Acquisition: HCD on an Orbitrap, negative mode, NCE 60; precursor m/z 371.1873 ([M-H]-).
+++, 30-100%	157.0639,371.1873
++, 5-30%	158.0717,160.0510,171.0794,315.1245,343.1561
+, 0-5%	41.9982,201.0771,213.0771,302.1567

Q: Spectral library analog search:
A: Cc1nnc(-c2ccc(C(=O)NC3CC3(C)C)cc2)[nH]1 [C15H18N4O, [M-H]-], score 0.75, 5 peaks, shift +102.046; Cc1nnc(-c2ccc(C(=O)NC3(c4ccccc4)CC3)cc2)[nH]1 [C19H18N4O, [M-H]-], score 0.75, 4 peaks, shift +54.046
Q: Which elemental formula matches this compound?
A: C23H24N4O
Q: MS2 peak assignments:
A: 343.1561 C21H19N4O-; 315.1245 C19H15N4O-; 213.0771 C11H9N4O-; 158.0717 C9H8N3-; 157.0639 C9H7N3-
Q: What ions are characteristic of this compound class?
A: 41.9982 = cyanate
Q: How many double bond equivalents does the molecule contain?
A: 14
Q: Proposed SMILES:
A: Cc1nc(-c2ccc(C(=O)N3C4CCC3CC(c3ccccc3)C4)cc2)n[nH]1
